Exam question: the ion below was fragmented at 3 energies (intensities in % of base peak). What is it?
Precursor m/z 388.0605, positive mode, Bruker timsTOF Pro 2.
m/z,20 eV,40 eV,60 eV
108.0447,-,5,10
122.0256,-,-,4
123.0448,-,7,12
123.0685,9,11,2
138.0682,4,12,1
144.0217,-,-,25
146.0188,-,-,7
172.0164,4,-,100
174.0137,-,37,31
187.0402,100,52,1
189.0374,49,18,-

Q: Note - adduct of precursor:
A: [M+H]+
Q: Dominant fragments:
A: 172.0164 C7H7ClNO2+; 144.0217 C6H7ClNO+; 123.0685 C7H9NO+; 123.0448 C7H7O2+
Q: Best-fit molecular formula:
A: C16H18ClNO6S
Q: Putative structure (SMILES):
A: COc1ccc(OC)c(S(=O)(=O)Nc2cc(OC)c(Cl)cc2OC)c1
